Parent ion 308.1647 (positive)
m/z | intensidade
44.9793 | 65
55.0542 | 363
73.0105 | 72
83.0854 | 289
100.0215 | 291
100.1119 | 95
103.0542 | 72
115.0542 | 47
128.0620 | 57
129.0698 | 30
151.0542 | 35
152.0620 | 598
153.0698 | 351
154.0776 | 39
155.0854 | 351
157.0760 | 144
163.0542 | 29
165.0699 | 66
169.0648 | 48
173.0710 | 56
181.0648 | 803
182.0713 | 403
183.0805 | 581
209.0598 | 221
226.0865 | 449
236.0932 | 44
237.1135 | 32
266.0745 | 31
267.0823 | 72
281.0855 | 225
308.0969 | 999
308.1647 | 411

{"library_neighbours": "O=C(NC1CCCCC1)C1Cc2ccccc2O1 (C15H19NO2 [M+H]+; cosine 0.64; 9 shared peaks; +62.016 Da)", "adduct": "[M+H]+", "candidate_formulas": "C12H23ClFN5O (-0.3 ppm), C20H21NO2 (+0.6 ppm), C12H22F5NO2 (+1.2 ppm), C10H19F2N7O2 (+1.9 ppm), C15H22ClN5 (+3.4 ppm); 13 CHNOPSFCl formulas within 5 ppm", "formula": "C20H21NO2", "rdbe": "11", "smiles": "O=C(Cc1coc2ccc3ccccc3c12)NC1CCCCC1", "instrument": "Orbitrap ID-X, MSn scans merged into one pseudo-MS2", "collision_energy": "merged NCE 20/40/45/60"}
